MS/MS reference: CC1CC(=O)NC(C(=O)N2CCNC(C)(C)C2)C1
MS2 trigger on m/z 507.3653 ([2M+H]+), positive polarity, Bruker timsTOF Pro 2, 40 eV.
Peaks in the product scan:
254.1870[100]
183.1136[20]
112.0765[9]
237.1596[6]
115.1232[4]
236.1767[3]
Ion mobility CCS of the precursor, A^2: 225.8
